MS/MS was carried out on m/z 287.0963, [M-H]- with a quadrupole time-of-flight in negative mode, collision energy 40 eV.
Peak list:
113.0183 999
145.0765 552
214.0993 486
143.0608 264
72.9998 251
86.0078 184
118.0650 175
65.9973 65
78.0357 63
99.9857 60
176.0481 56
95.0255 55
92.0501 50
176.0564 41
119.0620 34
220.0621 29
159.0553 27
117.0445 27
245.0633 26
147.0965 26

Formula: C14H16N4OS
Groups: amide, pyridine
Smiles: s1c(C)nnc1CC(=O)NCC1(c2ccncc2)CC1
